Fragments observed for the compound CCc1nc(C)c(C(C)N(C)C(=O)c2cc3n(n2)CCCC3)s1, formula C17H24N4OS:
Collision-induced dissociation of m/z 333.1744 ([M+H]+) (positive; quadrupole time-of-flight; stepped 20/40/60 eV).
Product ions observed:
strong (>30%): 149.072 [C8H9N2O+] 154.069 [C8H12NS+] 333.175 [C17H25N4OS+]
medium (5-30%): 113.030 [C5H7NS+] 128.054 [C6H10NS+] 180.114 [C9H14N3O+]
weak (<5%): 99.027
CCS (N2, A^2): 186.7
